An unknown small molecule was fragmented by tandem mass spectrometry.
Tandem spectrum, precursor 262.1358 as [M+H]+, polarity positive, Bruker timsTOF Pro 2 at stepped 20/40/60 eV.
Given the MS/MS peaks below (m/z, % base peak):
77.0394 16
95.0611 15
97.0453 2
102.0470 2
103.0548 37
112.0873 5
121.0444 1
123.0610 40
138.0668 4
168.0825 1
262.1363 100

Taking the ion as [M+H]+, the neutral mass is 262.1358 - 1.0073 = 261.1285 Da.
Note: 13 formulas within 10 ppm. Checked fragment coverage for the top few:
C11H17F2N3O2 -1.4 ppm, 69%
C14H16FN3O +3.0 ppm, 100%
C7H13F2N9 +8.9 ppm, 100%
C11H20FN3OS -9.9 ppm, 70%
Fragments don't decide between C14H16FN3O and C7H13F2N9 here. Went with C14H16FN3O (+3.0 ppm, RDBE 8).
Fragment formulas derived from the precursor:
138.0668 C6H8N3O+, loss of C8H9F
123.0610 C8H8F+, loss of C6H9N3O
112.0873 C5H10N3+, loss of C9H7FO
Product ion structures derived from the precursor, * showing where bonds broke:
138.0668 *C(=O)Nc1c(C)n[nH]c1C
123.0610 *C(C)c1cccc(F)c1
112.0873 *Nc1c(C)n[nH]c1C
Here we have N-(3,5-dimethyl-1H-pyrazol-4-yl)-2-(3-fluorophenyl)propanamide, C14H16FN3O, whose SMILES is Cc1n[nH]c(C)c1NC(=O)C(C)c1cccc(F)c1.
